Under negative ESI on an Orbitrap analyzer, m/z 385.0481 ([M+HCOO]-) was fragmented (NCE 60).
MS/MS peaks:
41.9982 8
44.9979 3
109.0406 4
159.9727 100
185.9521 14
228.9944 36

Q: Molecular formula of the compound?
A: C14H14Cl2N4O2
Q: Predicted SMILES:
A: Cc1noc(C2CN(CC(=O)Nc3ccc(Cl)c(Cl)c3)C2)n1
